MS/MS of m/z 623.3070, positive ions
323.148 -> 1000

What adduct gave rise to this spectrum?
[2M+Na]+
Monoisotopic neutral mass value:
300.1586
Assigned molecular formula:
C16H20N4O2
MS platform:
Bruker timsTOF Pro 2
Collision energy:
40 eV
CCS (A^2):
268.3
